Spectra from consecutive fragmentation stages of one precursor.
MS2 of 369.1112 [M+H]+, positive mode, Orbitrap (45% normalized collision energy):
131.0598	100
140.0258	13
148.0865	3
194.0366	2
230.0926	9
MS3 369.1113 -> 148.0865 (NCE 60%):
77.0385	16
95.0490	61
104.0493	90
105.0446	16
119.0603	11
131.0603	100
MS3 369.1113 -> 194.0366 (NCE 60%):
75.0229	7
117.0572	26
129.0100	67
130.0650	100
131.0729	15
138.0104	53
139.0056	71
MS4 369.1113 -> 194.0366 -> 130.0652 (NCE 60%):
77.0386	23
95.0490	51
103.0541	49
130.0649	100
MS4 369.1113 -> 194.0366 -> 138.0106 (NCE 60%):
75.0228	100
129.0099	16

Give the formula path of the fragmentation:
C19H18ClN4O2+ -(C11H8ClNO2)-> C8H10N3+
C19H18ClN4O2+ -(C9H9N3O)-> C10H9ClNO+ -(CHClO)-> C9H8N+
C19H18ClN4O2+ -(C9H9N3O)-> C10H9ClNO+ -(C3H4O)-> C7H5ClN+
formula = C19H17ClN4O2
smiles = O=C(NCc1nc2ccccc2[nH]1)C1CC(=O)N(c2ccc(Cl)cc2)C1
